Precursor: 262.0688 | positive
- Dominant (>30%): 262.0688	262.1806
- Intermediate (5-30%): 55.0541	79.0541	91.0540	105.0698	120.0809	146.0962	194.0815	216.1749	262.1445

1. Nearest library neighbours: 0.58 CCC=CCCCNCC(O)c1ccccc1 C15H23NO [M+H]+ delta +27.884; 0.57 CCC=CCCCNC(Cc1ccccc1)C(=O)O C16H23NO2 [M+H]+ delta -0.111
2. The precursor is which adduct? [M+Na]+
3. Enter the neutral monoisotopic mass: 239.0794
4. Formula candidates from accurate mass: C7H9F4N5 (+0.7 ppm), C11H13NO5 (+0.9 ppm), C9H15F2NO2S (+1.8 ppm); 7 CHNOPSFCl formulas within 5 ppm
5. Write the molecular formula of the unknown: C11H13NO5
6. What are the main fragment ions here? 194.0815 C10H12NO3+, 120.0809 C8H10N+
7. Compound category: Organic oxygen compounds > Organooxygen compounds > Carbonyl compounds
8. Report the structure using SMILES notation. CC(=O)c1[nH]cc(CCC(=O)O)c1CC(=O)O
9. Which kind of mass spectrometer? Orbitrap ID-X
10. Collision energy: NCE 20/30/60 merged
